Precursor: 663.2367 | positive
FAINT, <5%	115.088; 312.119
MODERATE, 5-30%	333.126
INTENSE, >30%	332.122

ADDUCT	[2M+H]+
FORMULA	C14H16F3N3O3
FRAGMENTS	332.122 C14H17F3N3O3+
SMILES	CN1CC(NC(=O)NCc2cc(F)ccc2OC(F)F)CC1=O
INSTRUMENT	Bruker timsTOF Pro 2
COLLISION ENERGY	20 eV
CCS	229.2
